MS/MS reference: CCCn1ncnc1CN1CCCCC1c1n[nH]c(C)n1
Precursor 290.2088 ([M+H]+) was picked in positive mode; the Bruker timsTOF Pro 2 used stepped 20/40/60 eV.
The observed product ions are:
179.1305 : 1000 "C9H15N4+" | 207.1614 : 167 "C11H19N4+" | 150.1037 : 139 "C8H12N3+" | 136.0879 : 138 "C7H10N3+" | 290.2096 : 103 "C14H24N7+" | 96.0816 : 63 "C6H10N+" | 148.0877 : 29 "C8H10N3+" | 162.1037 : 23 "C9H12N3+"
